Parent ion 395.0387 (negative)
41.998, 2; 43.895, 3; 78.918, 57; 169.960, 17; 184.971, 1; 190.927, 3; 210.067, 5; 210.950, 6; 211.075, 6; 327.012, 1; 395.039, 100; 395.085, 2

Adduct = [M-H]-
Formula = C20H17BrN2O2
Diagnostic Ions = 78.918 = bromide
Groups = amide, alcohol, aniline nitrogen, benzene ring, aryl bromide
Smiles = O=C(NNc1ccccc1Br)C(O)(c1ccccc1)c1ccccc1
Instrument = Orbitrap ID-X
Collision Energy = 20% (normalized)
